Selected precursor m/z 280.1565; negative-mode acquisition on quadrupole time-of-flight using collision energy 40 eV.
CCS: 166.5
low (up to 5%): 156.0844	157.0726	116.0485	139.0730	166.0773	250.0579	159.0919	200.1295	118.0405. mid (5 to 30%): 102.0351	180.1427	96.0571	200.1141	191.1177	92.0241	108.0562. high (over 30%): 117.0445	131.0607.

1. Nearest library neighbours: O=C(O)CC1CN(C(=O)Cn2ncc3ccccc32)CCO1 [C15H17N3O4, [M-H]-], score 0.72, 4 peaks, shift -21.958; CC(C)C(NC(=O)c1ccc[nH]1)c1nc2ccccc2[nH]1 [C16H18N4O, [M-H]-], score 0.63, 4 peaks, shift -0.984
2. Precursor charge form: [M-H]-
3. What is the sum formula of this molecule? C16H19N5
4. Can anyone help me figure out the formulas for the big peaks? 131.0607 C8H7N2-, 117.0445 C7H5N2-, 102.0351 C7H4N-
5. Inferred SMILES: C1CC(NCc2cc[nH]n2)CN(c2ccccc2C#N)C1
